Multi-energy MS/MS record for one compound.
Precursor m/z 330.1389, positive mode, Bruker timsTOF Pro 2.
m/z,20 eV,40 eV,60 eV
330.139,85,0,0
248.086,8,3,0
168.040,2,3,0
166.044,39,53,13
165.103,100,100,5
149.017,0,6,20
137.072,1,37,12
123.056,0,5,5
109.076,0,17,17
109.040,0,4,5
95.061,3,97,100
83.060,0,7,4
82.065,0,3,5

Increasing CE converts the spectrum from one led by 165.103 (C9H13N2O+) to one led by 95.061 (C5H7N2+).
{"adduct": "[M+H]+", "fragments": "166.044 C7H8N3S+, 165.103 C9H13N2O+, 149.017 C7H5N2S+, 137.072 C7H9N2O+, 109.076 C6H9N2+, 95.061 C5H7N2+", "formula": "C16H19N5OS", "smiles": "Cc1cc2c(NC3CCCOC3c3cnn(C)c3)ncnc2s1"}
